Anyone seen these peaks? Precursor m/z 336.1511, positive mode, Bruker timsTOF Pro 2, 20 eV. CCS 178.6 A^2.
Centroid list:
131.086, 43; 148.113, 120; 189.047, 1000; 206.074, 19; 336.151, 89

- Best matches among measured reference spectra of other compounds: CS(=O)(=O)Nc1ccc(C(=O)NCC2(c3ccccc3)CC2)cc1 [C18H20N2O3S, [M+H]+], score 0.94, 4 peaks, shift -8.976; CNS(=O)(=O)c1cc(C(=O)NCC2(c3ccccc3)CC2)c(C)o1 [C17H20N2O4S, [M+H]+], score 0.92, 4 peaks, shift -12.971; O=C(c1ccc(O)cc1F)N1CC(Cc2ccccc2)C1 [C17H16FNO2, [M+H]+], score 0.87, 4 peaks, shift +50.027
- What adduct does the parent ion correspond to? [M+H]+
- What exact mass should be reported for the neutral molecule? 335.1434
- Possible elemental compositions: C12H20ClF2N7 (+0.4 ppm), C20H18FN3O (+1.3 ppm), C17H19F2N3O2 (-2.1 ppm), C9H21ClF3N7O (-3.0 ppm), C15H18F5N3 (+5.2 ppm); 44 CHNOPSFCl formulas within 10 ppm
- What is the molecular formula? C20H18FN3O
- List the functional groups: amide, benzene ring, pyrazole, aryl fluoride
- Structure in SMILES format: O=C(NC1CC1Cc1ccccc1)c1c[nH]nc1-c1ccc(F)cc1
